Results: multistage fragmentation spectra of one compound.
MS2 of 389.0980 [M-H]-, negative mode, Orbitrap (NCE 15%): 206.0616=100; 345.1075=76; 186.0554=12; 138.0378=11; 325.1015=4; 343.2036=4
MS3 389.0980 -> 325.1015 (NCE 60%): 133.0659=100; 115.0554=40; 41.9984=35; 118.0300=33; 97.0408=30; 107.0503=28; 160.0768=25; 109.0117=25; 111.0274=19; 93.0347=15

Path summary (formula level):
C19H18FN2O4S- -(CHFO2)-> C18H17N2O2S-
{"formula": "C19H19FN2O4S", "smiles": "O=C(CCC(=O)N1CCc2sccc2C1)NC(C(=O)O)c1ccccc1F"}
